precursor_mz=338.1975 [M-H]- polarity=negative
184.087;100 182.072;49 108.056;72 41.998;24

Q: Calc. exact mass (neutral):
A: 339.2059
Q: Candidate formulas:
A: C15H30FNO6 (-2.8 ppm), C13H30ClN5O3 (+3.1 ppm), C19H25N5O (-3.3 ppm), C11H27ClFN9 (-4.2 ppm); 11 CHNOPSFCl formulas within 5 ppm
Q: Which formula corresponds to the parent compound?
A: C19H25N5O
Q: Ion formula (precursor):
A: C19H24N5O-
Q: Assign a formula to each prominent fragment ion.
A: 184.087 C11H10N3-; 182.072 C11H8N3-; 108.056 C5H6N3-; 41.998 CNO-
Q: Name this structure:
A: N-[(4-methylpiperidin-4-yl)methyl]-3-[(6-methylpyridazin-3-yl)amino]benzamide
Q: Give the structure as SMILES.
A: Cc1ccc(Nc2cccc(C(=O)NCC3(C)CCNCC3)c2)nn1
Q: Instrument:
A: Orbitrap ID-X
Q: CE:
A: 60% (normalized)
